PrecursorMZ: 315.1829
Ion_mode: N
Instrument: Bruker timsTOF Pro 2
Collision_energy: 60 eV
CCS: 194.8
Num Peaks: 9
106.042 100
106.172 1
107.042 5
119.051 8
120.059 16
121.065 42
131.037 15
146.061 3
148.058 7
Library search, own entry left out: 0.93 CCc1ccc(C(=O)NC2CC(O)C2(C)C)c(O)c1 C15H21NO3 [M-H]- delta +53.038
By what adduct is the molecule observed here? [M-H]-
Which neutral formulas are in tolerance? C9H26ClFN8O (-0.1 ppm), C8H26FN8O2P (+0.4 ppm), C17H24N4O2 (+0.8 ppm), C15H29N2O3P (-4.4 ppm), C10H21FN10O (+5.7 ppm); 20 CHNOPSFCl formulas within 10 ppm
What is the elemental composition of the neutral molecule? C17H24N4O2
Unsaturation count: 8
Which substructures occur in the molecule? amide, phenol, tertiary amine, benzene ring, pyrazole
Which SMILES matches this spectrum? CCc1ccc(C(=O)NCC(c2cnn(C)c2)N(C)C)c(O)c1
Record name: N-[2-(dimethylamino)-2-(1-methyl-1H-pyrazol-4-yl)ethyl]-4-ethyl-2-hydroxybenzamide
